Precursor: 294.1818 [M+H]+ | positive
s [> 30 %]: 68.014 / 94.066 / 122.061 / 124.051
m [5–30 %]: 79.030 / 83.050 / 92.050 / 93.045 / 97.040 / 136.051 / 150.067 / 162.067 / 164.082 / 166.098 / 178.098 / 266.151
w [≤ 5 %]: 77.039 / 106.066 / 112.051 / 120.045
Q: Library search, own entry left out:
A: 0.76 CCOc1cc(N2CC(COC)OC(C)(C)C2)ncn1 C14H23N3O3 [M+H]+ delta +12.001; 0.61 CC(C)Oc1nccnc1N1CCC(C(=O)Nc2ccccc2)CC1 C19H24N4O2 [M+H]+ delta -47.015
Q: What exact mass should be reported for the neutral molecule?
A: 293.1739
Q: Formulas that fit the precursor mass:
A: C15H23N3O3 (+2.0 ppm), C13H25F2N3S (+2.7 ppm), C10H24ClN7O (+4.9 ppm), C9H24N7O2P (+5.5 ppm); 13 CHNOPSFCl formulas within 10 ppm
Q: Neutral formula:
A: C15H23N3O3
Q: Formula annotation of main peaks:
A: 266.151 C13H20N3O3+; 124.051 C5H6N3O+; 122.061 C7H8NO+; 94.066 C6H8N+; 79.030 C4H3N2+
Q: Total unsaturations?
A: 6
Q: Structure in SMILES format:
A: CCOc1cc(N2CC(C)(C)OC3(CCOC3)C2)ncn1
Q: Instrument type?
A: Bruker timsTOF Pro 2
Q: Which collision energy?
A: 60 eV
Q: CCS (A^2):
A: 169.8
